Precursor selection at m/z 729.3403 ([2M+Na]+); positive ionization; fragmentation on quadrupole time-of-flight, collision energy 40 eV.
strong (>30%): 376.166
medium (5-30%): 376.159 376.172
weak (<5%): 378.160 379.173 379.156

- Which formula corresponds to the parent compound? C17H27N3O3S
